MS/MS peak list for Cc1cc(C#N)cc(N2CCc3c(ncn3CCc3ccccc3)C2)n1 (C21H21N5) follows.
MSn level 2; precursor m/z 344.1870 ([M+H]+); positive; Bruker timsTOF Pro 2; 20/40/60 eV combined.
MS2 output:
MZ	77.039	79.055	90.035	95.061	103.055	105.070	117.045	119.061	146.072	199.124	211.124	344.188
Intensity	34	36	30	21	44	337	88	24	437	218	81	999
assignment	C6H5+	C6H7+	C6H4N+	C5H7N2+	C8H7+	C8H9+	C7H5N2+	C7H7N2+	C8H8N3+	C13H15N2+	C14H15N2+	C21H22N5+
Ion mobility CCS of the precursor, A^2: 185.6
